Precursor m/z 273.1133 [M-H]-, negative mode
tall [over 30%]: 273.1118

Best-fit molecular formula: C16H18O4
What's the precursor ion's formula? C16H17O4-
Instrument: Orbitrap ID-X
CE: NCE 20%
